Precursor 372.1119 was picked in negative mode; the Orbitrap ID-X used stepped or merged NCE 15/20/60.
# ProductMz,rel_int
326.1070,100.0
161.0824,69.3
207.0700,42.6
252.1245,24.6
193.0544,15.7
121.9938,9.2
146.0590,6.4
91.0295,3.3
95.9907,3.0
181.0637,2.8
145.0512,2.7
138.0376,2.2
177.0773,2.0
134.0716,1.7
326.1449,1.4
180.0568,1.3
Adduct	[M+HCOO]-
Formula	C16H17N5OS
Fragments	326.1070 C16H16N5OS-; 207.0700 C9H11N4S-; 193.0544 C8H9N4S-; 161.0824 C8H9N4-; 146.0590 C7H6N4-
Smiles	CC(C)c1nnc2ccc(SCC(=O)Nc3ccccc3)nn12
